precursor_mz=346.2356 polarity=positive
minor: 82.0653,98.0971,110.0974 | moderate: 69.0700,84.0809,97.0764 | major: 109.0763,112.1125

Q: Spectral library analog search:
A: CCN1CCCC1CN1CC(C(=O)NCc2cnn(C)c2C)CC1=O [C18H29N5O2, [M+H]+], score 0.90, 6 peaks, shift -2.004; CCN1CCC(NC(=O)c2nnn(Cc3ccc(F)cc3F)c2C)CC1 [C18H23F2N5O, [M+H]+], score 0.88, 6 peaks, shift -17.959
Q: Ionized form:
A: [M+H]+
Q: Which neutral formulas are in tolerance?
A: C17H27N7O (+1.8 ppm), C21H31NO3 (-6.0 ppm), C14H31N7OS (-8.0 ppm); 17 CHNOPSFCl formulas within 10 ppm
Q: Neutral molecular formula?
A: C17H27N7O
Q: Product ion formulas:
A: 112.1125 C7H14N+; 109.0763 C6H9N2+; 97.0764 C5H9N2+; 84.0809 C5H10N+; 69.0700 C5H9+
Q: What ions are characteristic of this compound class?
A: 84.0809 = tetrahydropyridinium (piperidine type)
Q: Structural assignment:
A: N1(CCn2cc(NC(=O)NCc3cnn(C)c3C)cn2)CCCCC1
Q: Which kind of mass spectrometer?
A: Bruker timsTOF Pro 2
Q: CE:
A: 60 eV
Q: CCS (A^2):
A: 195.5
